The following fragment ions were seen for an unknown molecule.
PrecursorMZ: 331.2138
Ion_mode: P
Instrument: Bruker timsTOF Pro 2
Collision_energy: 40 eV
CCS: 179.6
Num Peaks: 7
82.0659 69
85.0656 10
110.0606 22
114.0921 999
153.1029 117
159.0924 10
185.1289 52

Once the [M+H]+ adduct is accounted for, M = 331.2138 - 1.0073 = 330.2065 Da.
Within 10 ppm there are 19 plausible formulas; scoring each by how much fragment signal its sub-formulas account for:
C15H27FN4O3 -0.6 ppm, 100%
C16H31N2O3P -2.1 ppm, 99%
C17H31ClN2O2 -2.7 ppm, 99%
C18H26N4O2 +2.9 ppm, 100%
C11H23FN10O +7.5 ppm, 100%
Equal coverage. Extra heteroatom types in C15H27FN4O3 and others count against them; C18H26N4O2 stands (+2.9 ppm, RDBE 8).
Here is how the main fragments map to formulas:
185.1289 C9H17N2O2+, loss of C9H10N2
153.1029 C8H13N2O+, loss of C10H14N2O
114.0921 C6H12NO+, loss of C12H15N3O
82.0659 C5H8N+, loss of C13H19N3O2
Product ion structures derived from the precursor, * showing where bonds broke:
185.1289 *CN1CCCC1(COC)C(=O)NC
114.0921 *N1CCCC1(*)COC
Formula C18H26N4O2 - structure CNC(=O)C1(COC)CCCN1CCc1nc2ccccc2n1C.
